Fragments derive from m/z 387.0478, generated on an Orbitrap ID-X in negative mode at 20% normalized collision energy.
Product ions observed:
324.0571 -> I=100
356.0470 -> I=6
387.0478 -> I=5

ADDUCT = [M-H]-
CANDIDATE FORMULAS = C18H16N2O4S2 (-0.2 ppm), C24H6F2N4 (-2.5 ppm), C12H13ClF4N4O4 (-2.8 ppm), C10H21Cl2F3N4S2 (+3.6 ppm), C15H9FN6O6 (-4.3 ppm); 113 CHNOPSFCl formulas within 5 ppm
FORMULA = C18H16N2O4S2
PRECURSOR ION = C18H15N2O4S2-
FRAGMENTS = 324.0571 C17H12N2O3S-
GROUPS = amide; sulfonamide; benzene ring; pyridine
SMILES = C[S+]([O-])Cc1cccc(C(=O)NS(=O)(=O)c2cccc3ncccc23)c1
